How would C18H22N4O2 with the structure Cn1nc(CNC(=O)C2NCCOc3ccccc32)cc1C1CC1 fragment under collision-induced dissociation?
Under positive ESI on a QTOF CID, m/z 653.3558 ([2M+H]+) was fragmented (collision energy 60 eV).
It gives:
strong (>30%): 135.092 148.076
medium (5-30%): 152.119
weak (<5%): 282.160 327.182
CCS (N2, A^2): 253.7
